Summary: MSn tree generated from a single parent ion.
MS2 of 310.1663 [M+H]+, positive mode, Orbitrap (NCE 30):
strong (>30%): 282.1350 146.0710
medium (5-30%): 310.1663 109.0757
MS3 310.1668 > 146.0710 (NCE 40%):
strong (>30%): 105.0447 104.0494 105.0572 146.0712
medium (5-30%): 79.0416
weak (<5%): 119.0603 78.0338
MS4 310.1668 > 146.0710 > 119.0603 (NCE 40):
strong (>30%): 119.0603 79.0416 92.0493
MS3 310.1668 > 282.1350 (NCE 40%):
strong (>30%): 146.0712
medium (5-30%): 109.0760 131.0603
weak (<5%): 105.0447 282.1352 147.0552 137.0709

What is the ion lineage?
C17H20N5O+ -(C9H12N2O)-> C8H8N3+ -(CHN)-> C7H7N2+
C17H20N5O+ -(C2H4)-> C15H16N5O+
formula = C17H19N5O
smiles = Cc1nn(C)cc1Cc1nc(C2(c3ccncc3)CCC2)no1
